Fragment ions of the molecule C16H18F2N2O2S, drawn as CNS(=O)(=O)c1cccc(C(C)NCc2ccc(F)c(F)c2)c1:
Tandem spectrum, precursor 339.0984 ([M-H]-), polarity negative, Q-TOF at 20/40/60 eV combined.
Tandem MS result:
strong [over 30%]: 93.9972	339.0996
medium [5 to 30%]: 113.0209	127.0363	170.0287	198.0593
weak [up to 5%]: 93.0147	168.0253
Ion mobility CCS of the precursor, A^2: 178.6
